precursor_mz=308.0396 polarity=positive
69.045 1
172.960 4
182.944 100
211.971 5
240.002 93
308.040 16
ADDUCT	[M+H]+
FORMULA	C13H14BrN3O
GROUPS	amide; benzene ring; imidazole; aryl bromide
NAME	3-bromo-N-[3-(1H-imidazol-1-yl)propyl]benzamide
SMILES	O=C(NCCCn1ccnc1)c1cccc(Br)c1
INSTRUMENT	Orbitrap ID-X
COLLISION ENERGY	stepped or merged NCE 20/30/60
